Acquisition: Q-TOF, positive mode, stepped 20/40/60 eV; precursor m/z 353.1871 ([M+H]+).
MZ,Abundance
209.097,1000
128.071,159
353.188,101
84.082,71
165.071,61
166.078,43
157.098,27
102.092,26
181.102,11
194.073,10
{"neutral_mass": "352.1787", "fragments": "209.097 C15H13O+; 166.078 C13H10+; 165.071 C13H9+; 128.071 C6H10NO2+; 84.082 C5H10N+", "formula": "C21H24N2O3", "rdbe": "11", "groups": "alcohol; urea; benzene ring; piperidine", "name": "N-{[4-(2,3-dihydro-1-benzofuran-5-yl)phenyl]methyl}-3-hydroxypiperidine-1-carboxamide", "smiles": "O=C(NCc1ccc(-c2ccc3c(c2)CCO3)cc1)N1CCCC(O)C1"}
